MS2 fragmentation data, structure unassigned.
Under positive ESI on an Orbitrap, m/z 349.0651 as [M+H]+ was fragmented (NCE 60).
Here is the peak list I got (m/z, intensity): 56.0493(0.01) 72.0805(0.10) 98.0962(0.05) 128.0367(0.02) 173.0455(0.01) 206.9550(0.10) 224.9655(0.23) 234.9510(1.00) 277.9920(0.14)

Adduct [M+H]+ -> M = 349.0651 - 1.0073 = 348.0578 Da
The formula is C15H17BrN4O (-2.2 ppm, RDBE 9).
Annotated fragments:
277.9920 C11H9BrN3O+, loss of pyrrolidine (C4H9N)
234.9510 C9H4BrN2O+, loss of C6H14N2
206.9550 C8H4BrN2+, loss of C7H14N2O
98.0962 C6H12N+, loss of C9H6BrN3O
72.0805 C4H10N+, loss of C11H8BrN3O
Fragmentation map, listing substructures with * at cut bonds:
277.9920 *CCNC(=O)c1cc(Br)c2nccnc2c1
234.9510 *C(=O)c1cc(Br)c2nccnc2c1
206.9550 *c1cc(Br)c2nccnc2c1
98.0962 *CCN1CCCC1
Candidate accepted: O=C(NCCN1CCCC1)c1cc(Br)c2nccnc2c1, C15H17BrN4O.
